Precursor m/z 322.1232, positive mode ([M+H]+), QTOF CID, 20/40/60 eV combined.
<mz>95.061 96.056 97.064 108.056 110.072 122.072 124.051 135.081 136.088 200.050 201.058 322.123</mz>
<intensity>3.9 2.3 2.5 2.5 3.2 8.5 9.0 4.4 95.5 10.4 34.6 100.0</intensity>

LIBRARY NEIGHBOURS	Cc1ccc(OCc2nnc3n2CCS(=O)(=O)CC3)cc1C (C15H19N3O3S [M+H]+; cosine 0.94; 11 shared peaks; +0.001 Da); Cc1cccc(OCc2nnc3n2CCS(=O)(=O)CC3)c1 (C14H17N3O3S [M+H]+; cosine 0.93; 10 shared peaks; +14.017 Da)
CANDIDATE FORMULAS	C15H19N3O3S (+3.8 ppm), C18H15F4N (+5.8 ppm), C8H22ClFN5O3P (+8.2 ppm), C7H18ClF2N7O3 (+9.8 ppm); 53 CHNOPSFCl formulas within 10 ppm
FORMULA	C15H19N3O3S
NAME	3-[(2,5-dimethylphenoxy)methyl]-5H,6H,8H,9H-7lambda6-[1,2,4]triazolo[4,3-d][1,4]thiazepine-7,7-dione
SMILES	Cc1ccc(C)c(OCc2nnc3n2CCS(=O)(=O)CC3)c1
